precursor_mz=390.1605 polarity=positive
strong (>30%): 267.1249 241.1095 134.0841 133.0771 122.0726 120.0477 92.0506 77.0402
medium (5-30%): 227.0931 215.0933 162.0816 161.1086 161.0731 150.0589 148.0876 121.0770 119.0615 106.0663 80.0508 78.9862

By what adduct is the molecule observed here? [M+H]+. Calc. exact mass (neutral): 389.1522. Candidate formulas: C12H29Cl2N7OS (+0.2 ppm), C16H17F2N9O (+2.1 ppm), C18H23N5O3S (+2.7 ppm); 101 CHNOPSFCl formulas within 10 ppm. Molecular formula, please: C18H23N5O3S. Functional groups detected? amide; sulfone; tertiary amine; benzene ring; piperazine. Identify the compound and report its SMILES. CS(=O)(=O)CCN1CCN(c2ccc(C(=O)Nc3ccccc3)nn2)CC1. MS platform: Bruker timsTOF Pro 2. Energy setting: 60 eV. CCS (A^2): 193.0.
